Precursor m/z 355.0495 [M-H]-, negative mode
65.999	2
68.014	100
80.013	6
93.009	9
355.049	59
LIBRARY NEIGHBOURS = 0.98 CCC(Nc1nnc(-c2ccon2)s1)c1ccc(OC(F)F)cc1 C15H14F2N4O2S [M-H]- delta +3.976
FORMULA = C14H11F3N4O2S
SMILES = CC(Nc1nnc(-c2ccon2)s1)c1ccc(OC(F)(F)F)cc1
INSTRUMENT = Bruker timsTOF Pro 2
COLLISION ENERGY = 20 eV
CCS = 180.1
